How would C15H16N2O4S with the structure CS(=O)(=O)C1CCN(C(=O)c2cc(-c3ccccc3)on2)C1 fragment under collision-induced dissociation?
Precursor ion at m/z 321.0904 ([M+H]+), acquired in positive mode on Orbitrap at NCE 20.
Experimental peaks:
<pre>
194.0478 [100]
321.0905 [28]
176.0374 [12]
133.0314 [11]
190.0495 [6]
96.0440 [5]
81.0001 [4]
69.0331 [4]
</pre>
